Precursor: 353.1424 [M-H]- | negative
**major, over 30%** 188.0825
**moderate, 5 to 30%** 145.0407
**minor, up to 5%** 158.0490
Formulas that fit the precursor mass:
C19H19FN4O2 (+1.3 ppm), C14H19F5N4O (+5.0 ppm), C18H23FO6 (+5.1 ppm), C22H26S2 (+5.9 ppm), C14H25F2N2O4P (-6.6 ppm); 66 CHNOPSFCl formulas within 10 ppm
Which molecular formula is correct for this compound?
C19H19FN4O2
What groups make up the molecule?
urea; benzene ring; pyrimidine; aryl fluoride
Proposed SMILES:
CN(Cc1nc2ccccc2c(=O)[nH]1)C(=O)NCCc1ccccc1F
MS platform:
Bruker timsTOF Pro 2
Collision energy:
40 eV
Collision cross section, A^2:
181.6
